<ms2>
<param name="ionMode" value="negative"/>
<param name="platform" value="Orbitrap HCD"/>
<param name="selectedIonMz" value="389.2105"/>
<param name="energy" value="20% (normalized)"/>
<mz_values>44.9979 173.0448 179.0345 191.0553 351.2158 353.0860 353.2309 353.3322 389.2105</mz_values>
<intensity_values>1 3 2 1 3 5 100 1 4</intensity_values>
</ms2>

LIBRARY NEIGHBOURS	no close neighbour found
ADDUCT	[M+Cl]-
CANDIDATE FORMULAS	C13H34N6O3S (-0.6 ppm), C20H34O5 (+1.3 ppm), C17H35FO6 (-1.9 ppm), C14H27FN10 (+1.9 ppm), C14H35N4O4P (+4.3 ppm); 12 CHNOPSFCl formulas within 5 ppm
FORMULA	C20H34O5
FRAGMENTS	353.2309 C20H33O5-
NEUTRAL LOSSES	ClH (hydrogen chloride) to 353.2309
CLASS	Diterpenoids
SMILES	CC1CCC2(CO)C(C(=O)O)=CCCC2C1(C)CCC(CO)CCO
